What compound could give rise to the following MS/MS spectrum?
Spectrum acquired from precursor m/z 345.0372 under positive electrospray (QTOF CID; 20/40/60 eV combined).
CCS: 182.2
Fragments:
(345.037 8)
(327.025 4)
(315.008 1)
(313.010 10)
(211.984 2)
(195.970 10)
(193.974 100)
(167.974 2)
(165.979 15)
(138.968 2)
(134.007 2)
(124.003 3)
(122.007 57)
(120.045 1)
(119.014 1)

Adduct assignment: [M+H]+. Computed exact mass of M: 344.0289. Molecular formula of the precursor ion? C16H13N2O3S2+. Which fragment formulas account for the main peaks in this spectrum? 313.010 C15H9N2O2S2+; 193.974 C8H4NOS2+; 165.979 C7H4NS2+. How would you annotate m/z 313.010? C15H9N2O2S2+. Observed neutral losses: CH4O (methanol) to 313.010. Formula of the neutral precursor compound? C16H12N2O3S2. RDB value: 12. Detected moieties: ester, amide, methoxy, benzene ring, thiophene, thiazole. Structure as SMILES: COC(=O)c1cccc(NC(=O)c2csc(-c3cccs3)n2)c1.
